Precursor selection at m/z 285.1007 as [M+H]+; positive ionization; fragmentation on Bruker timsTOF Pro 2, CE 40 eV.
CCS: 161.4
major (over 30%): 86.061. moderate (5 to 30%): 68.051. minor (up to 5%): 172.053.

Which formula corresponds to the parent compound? C13H17ClN2O3. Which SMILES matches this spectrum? O=C(NCCOc1cccc(Cl)c1)C1CC(O)CN1.
